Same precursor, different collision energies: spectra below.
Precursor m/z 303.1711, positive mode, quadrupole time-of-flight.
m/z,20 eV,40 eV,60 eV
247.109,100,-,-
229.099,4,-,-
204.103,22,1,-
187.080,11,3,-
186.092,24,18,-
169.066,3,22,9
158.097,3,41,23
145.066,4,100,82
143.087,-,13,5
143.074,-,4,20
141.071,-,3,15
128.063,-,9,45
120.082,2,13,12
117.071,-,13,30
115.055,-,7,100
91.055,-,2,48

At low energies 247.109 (C13H15N2O3+) dominates the spectrum; 115.055 (C9H7+) does so at high energies.
- Adduct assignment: [M+H]+
- Note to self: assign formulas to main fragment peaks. 247.109 C13H15N2O3+; 204.103 C12H14NO2+; 186.092 C12H12NO+; 169.066 C12H9O+; 158.097 C11H12N+; 143.087 C11H11+; 141.071 C11H9+; 120.082 C8H10N+
- Molecular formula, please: C17H22N2O3
- Output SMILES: CC1=C(C(=O)OC(C)(C)C)C(c2ccc(C)cc2)NC(=O)N1
